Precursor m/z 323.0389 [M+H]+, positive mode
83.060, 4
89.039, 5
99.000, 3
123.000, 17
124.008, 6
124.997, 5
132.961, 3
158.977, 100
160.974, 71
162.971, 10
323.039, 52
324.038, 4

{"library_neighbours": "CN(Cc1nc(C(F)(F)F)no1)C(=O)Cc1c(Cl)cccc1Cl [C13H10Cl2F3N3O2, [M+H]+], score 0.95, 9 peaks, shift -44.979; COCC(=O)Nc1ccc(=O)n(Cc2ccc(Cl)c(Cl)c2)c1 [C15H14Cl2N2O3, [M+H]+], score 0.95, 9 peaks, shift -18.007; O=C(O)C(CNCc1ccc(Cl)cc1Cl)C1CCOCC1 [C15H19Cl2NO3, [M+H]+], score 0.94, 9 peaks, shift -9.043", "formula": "C12H16Cl2N2O2S", "fragments": "124.008 C7H5Cl+; 123.000 C7H4Cl+; 89.039 C7H5+", "smiles": "CS(=O)(=O)NC1CCN(Cc2cc(Cl)ccc2Cl)C1", "instrument": "Bruker timsTOF Pro 2", "collision_energy": "20/40/60 eV combined", "ccs": "166.7"}
